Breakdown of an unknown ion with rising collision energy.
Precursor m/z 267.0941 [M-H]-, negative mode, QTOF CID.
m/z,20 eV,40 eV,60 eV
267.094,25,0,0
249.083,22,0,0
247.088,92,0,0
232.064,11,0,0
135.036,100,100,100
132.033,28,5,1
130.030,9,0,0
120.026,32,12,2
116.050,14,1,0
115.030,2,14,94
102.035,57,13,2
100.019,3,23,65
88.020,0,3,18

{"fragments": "249.083 C16H10FN2-, 247.088 C16H11N2O-, 232.064 C15H8N2O-, 135.036 C7H4FN2-, 120.026 C7H3FN-, 116.050 C8H6N-, 115.030 C7H3N2-, 102.035 C7H4N-", "formula": "C16H13FN2O", "smiles": "N#Cc1ccc(NC2c3ccccc3CC2O)c(F)c1"}
